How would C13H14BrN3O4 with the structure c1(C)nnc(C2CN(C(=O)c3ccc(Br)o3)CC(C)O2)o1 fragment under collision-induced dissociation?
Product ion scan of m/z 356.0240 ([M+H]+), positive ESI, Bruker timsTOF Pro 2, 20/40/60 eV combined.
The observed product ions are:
112.0510	41
116.9342	118
127.0510	31
144.9293	26
172.9240	999
182.0929	323
229.9817	232
271.9921	100
314.0143	23
356.0241	380
Ion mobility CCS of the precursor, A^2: 168.2
